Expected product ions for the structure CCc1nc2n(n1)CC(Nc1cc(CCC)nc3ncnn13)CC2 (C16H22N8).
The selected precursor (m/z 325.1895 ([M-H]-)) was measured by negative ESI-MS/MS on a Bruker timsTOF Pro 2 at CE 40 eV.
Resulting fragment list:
mz, norm. int., Annotation
83.0369, 0.25, 
134.0725, 0.02, C7H8N3-
135.0671, 0.08, C6H7N4-
161.0826, 0.05, C8H9N4-
176.0942, 1.00, C8H10N5-
325.1896, 0.19, C16H21N8-
